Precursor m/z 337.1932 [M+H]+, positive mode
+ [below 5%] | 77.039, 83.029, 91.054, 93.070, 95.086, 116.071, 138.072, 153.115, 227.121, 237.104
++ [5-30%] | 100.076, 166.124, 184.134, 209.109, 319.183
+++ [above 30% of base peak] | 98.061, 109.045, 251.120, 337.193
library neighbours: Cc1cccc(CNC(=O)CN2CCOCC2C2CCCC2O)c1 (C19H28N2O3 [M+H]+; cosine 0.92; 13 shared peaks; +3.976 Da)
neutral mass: 336.1849
formula: C18H25FN2O3
fragments: 319.183 C18H24FN2O2+; 251.120 C13H16FN2O2+; 209.109 C11H14FN2O+; 184.134 C10H18NO2+; 109.045 C7H6F+; 100.076 C5H10NO+; 98.061 C5H8NO+
smiles: C1COCC(C2CCCC2O)N1CC(=O)NCc1ccc(F)cc1
instrument: Bruker timsTOF Pro 2
collision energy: 20/40/60 eV combined
ccs: 182.2
